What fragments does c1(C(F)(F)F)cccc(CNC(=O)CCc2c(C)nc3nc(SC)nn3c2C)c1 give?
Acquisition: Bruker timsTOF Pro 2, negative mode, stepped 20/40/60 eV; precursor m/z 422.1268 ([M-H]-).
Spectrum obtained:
145.028 13 C7H4F3-
146.059 8 C9H8NO-
159.066 4
178.031 17
191.039 17 C8H7N4S-
193.055 11 C8H9N4S-
205.054 5
206.062 20
216.065 6 C10H9F3NO-
221.087 88 C10H13N4S-
232.043 4
247.067 15
422.127 100 C19H19F3N5OS-
Ion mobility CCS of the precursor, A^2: 189.4
